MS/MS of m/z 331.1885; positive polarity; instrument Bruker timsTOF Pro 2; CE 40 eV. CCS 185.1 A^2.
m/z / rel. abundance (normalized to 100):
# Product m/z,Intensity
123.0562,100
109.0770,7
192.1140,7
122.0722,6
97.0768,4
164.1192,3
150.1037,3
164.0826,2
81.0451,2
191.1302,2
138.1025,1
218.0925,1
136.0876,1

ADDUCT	[M+H]+
FORMULA	C16H22N6O2
SMILES	CCn1nccc1C1NC(=O)CCC1NC(=O)c1cc(C)nn1C
